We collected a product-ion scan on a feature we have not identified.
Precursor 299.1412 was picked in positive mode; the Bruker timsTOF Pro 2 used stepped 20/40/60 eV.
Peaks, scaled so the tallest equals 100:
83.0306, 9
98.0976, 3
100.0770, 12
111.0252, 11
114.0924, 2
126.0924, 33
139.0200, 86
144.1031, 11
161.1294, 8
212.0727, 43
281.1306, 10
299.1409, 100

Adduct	[M+H]+
Formula	C14H19FN2O4
Name	5-fluoro-2-hydroxy-N-[2-hydroxy-3-(morpholin-4-yl)propyl]benzamide
Smiles	O=C(NCC(O)CN1CCOCC1)c1cc(F)ccc1O
